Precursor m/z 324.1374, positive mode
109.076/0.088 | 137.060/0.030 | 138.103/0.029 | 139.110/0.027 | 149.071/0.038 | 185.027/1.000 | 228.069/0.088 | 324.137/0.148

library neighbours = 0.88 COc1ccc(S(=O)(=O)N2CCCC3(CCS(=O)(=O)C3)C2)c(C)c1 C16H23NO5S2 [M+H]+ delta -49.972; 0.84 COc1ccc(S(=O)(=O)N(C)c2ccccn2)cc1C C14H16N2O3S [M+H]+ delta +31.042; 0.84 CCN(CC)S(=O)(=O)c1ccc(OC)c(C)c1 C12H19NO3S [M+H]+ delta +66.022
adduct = [M+H]+
candidate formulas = C15H21N3O3S (-0.7 ppm), C9H20F3N3O6 (-0.9 ppm), C13H23FNO5P (+1.0 ppm), C12H19F2N3O5 (+2.6 ppm); 19 CHNOPSFCl formulas within 5 ppm
formula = C15H21N3O3S
fragments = 228.069 C10H14NO3S+; 185.027 C8H9O3S+; 109.076 C6H9N2+
rdbe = 7
smiles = O=S(=O)(c1ccc(OCC)cc1)N(C)Cc1cnn(CC)c1
name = 4-ethoxy-N-[(1-ethyl-1H-pyrazol-4-yl)methyl]-N-methylbenzenesulfonamide
instrument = Orbitrap ID-X
collision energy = NCE 30
